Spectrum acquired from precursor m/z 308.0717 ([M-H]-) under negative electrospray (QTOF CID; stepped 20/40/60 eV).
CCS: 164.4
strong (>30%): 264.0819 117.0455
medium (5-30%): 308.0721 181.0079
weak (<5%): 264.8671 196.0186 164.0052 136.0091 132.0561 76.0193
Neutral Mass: 309.0783
Candidate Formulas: C13H15N3O4S (+2.1 ppm), C8H10F3N7O3 (-2.4 ppm), C11H17FNO6P (+4.0 ppm), C7H15ClF3N5O3 (-8.3 ppm), C9H8F5N7 (+9.2 ppm); 56 CHNOPSFCl formulas within 10 ppm
Formula: C13H15N3O4S
Groups: carboxylic acid; nitrile; sulfonamide; pyridine; pyrrolidine
Smiles: Cc1ncc(S(=O)(=O)N2CC(C)C(C(=O)O)C2)cc1C#N
